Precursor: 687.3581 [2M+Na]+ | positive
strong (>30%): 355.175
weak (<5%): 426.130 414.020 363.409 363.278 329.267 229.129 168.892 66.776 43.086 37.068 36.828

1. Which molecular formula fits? C17H24N4O3
2. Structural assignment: CN1C(=O)COC(C(=O)N2CCC3(CCC3)C2)C1c1cnn(C)c1
3. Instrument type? Bruker timsTOF Pro 2
4. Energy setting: 60 eV
5. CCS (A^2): 267.6
